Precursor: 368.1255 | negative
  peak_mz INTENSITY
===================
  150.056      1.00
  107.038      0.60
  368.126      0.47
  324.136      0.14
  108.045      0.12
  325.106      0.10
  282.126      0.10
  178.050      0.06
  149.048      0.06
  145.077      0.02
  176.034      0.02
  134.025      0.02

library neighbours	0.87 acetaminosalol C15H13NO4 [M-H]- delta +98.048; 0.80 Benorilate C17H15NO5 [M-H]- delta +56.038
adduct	[M-H]-
neutral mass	369.1325
formula	C19H19N3O5
groups	amide, phenol, carbamate, benzene ring
smiles	O=C(NCc1cccc(N2CCOC2=O)c1)c1cc(NC(C)=O)ccc1O
instrument	Bruker timsTOF Pro 2
collision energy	40 eV
ccs	190.1
